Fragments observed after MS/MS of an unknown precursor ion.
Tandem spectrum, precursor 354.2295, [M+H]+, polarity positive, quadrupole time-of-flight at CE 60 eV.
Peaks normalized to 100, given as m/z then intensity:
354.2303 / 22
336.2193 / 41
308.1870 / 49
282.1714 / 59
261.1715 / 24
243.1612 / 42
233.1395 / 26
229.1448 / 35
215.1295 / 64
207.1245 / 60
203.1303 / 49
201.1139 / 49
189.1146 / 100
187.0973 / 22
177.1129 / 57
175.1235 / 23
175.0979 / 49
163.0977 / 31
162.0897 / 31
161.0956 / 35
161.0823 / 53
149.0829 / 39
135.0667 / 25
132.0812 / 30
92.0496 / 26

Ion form [M+H]+; neutral M computed as 354.2295 - 1.0073 = 353.2222.
Of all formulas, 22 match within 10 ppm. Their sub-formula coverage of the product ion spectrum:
C20H27N5O +1.9 ppm, 100%
C18H32N3O2P -2.8 ppm, 94%
C19H32ClN3O -3.3 ppm, 92%
C19H31NO5 +5.7 ppm, 98%
m/z 175.1235 -> C11H15N2+ (from C20H27N5O); no match within C19H31NO5.
The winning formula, C20H27N5O, shows a +1.9 ppm deviation and RDBE 10.
Observed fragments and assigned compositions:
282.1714 C16H20N5+, loss of C4H8O
215.1295 C12H15N4+, loss of C8H13NO
207.1245 C10H15N4O+, loss of C10H13N
189.1146 C10H13N4+, loss of C10H15NO
177.1129 C9H13N4+, loss of C11H15NO
Parts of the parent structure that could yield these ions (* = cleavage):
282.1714 *CN(*)c1cc(N2CCC(Cc3cccnc3)CC2)ncn1
Answer: C20H27N5O, c1ncccc1CC1CCN(c2cc(N3CCCC3CO)ncn2)CC1
